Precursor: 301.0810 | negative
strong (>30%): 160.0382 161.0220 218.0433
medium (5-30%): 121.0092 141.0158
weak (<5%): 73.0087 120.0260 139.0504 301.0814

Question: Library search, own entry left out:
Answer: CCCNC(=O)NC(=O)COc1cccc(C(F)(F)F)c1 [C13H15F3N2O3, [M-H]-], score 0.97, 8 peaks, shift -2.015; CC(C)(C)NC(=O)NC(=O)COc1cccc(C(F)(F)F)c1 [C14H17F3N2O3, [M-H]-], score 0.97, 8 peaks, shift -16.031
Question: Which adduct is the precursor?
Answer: [M-H]-
Question: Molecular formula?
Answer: C13H13F3N2O3
Question: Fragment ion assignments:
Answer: 218.0433 C9H7F3NO2-, 161.0220 C7H4F3O-, 141.0158 C7H3F2O-, 139.0504 C6H7N2O2-, 121.0092 C7H2FO-
Question: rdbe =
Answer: 7
Question: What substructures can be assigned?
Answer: amide, imide, urea, benzene ring, trifluoromethyl
Question: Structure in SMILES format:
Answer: O=C(COc1cccc(C(F)(F)F)c1)NC(=O)NC1CC1
Question: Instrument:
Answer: Bruker timsTOF Pro 2
Question: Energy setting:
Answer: stepped 20/40/60 eV
Question: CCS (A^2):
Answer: 169.5
